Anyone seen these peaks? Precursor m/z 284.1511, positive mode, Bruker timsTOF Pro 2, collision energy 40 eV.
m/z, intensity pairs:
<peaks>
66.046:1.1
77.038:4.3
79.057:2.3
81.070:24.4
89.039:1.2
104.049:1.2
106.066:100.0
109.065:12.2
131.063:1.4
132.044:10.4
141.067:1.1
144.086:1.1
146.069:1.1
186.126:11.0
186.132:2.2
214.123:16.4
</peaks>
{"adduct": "[M+H-H2O]+", "formula": "C15H19N5O2", "smiles": "O=C(Nc1ccc(Cc2nnn[nH]2)cc1)C1(O)CCCCC1"}
